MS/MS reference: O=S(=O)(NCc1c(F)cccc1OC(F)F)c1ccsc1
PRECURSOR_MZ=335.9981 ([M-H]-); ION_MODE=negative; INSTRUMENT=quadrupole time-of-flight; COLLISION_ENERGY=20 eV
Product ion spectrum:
[111.026, 22.3%]
[146.958, 5.8%]
[161.021, 5.0%]
[161.969, 93.1%]
[251.996, 2.0%]
[286.002, 100.0%]
[335.998, 21.9%]
Ion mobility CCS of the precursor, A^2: 162.2
